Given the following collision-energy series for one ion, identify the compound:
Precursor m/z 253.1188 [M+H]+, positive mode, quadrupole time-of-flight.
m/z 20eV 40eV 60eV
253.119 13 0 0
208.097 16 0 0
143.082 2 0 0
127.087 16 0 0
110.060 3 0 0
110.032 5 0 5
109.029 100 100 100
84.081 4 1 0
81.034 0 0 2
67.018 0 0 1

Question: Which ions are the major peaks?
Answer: 208.097 C11H14NO3+, 127.087 C6H11N2O+, 109.029 C6H5O2+
Question: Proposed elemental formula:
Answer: C12H16N2O4
Question: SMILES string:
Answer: Cc1occc1C(=O)N1CCCC(O)(C(N)=O)C1
